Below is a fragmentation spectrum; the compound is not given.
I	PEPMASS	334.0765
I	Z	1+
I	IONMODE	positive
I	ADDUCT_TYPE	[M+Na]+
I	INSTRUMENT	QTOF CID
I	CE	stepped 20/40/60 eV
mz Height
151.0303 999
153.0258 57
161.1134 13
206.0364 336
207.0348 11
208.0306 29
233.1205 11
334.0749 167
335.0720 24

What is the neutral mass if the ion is [M+Na]+? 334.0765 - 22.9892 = 311.0873 Da.
Formula: C12H17N5OS2, -0.6 ppm, RDBE 7 (one of 51 candidates at 10 ppm).
Assigned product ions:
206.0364 C7H9N3NaOS+, loss of C5H8N2S
151.0303 C5H8N2NaS+, loss of C7H9N3OS
Record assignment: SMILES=CN(Cc1cscn1)C(=O)Nc1nnc(C(C)(C)C)s1; formula=C12H17N5OS2
